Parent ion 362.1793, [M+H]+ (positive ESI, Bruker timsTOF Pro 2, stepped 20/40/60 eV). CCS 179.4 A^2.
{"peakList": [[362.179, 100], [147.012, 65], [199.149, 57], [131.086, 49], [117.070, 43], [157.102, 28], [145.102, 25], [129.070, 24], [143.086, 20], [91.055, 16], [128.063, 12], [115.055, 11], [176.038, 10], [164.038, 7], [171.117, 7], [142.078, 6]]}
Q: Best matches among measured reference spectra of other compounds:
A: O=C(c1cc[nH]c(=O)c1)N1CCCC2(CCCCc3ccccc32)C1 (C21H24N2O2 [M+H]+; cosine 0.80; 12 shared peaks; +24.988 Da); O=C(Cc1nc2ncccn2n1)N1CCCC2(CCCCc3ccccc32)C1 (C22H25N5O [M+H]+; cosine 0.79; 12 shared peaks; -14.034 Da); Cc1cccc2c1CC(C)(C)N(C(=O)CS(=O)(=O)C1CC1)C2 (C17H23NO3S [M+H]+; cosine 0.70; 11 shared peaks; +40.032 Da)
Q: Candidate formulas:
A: C10H28N5O7P (-1.7 ppm), C20H27NO3S (+2.4 ppm), C15H27F4NO2S (+6.0 ppm), C17H31NO3S2 (-7.0 ppm); 54 CHNOPSFCl formulas within 10 ppm
Q: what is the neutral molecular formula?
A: C20H27NO3S
Q: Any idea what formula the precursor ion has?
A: C20H28NO3S+
Q: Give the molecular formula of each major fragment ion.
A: 199.149 C15H19+, 157.102 C12H13+, 147.012 C5H7O3S+, 131.086 C10H11+, 117.070 C9H9+
Q: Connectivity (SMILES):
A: C1N(C(=O)C2(S(C)(=O)=O)CC2)CCCC12CCCCc1ccccc12
Q: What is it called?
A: 1'-(1-methanesulfonylcyclopropanecarbonyl)-6,7,8,9-tetrahydrospiro[benzo[7]annulene-5,3'-piperidine]
